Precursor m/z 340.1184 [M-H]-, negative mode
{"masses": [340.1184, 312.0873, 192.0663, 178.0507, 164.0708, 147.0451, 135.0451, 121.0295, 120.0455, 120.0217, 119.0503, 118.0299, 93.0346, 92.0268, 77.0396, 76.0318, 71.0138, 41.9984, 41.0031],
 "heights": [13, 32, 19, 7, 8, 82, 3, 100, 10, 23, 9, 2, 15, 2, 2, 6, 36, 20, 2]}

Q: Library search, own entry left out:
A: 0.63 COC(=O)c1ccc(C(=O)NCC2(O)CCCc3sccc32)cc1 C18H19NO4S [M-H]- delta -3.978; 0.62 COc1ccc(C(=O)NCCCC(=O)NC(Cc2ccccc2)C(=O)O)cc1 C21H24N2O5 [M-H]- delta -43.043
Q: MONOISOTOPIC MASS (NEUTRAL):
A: 341.1263
Q: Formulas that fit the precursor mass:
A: C7H19F4N7O2S (-0.1 ppm), C19H19NO5 (-1.9 ppm), C10H21FN5O5P (-2.2 ppm), C12H25ClN3O4P (-4.2 ppm), C8H20F4N5O3P (+4.9 ppm); 30 CHNOPSFCl formulas within 5 ppm
Q: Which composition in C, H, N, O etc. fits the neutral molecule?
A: C19H19NO5
Q: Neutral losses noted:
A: C2H4 (ethylene) to 312.0873
Q: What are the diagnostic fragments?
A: 41.9984 = cyanate
Q: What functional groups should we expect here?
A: ester, amide, alcohol, methoxy, benzene ring
Q: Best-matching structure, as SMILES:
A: COC(=O)c1ccc(C(=O)NCC2(O)CCOc3ccccc32)cc1
Q: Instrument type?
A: Orbitrap ID-X, MSn scans merged into one pseudo-MS2
Q: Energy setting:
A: NCE 20/30/40/60 merged
